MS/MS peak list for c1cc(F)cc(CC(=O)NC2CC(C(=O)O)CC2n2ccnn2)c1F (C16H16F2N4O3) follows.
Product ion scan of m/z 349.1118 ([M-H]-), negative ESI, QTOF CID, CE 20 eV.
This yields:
30-100%	195.0888 [C8H11N4O2-] 349.1121 [C16H15F2N4O3-]
5-30%	126.0566 [C6H8NO2-] 280.0792 [C14H12F2NO3-]
0-5%	170.0423 [C8H6F2NO-]
Ion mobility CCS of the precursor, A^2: 176.1
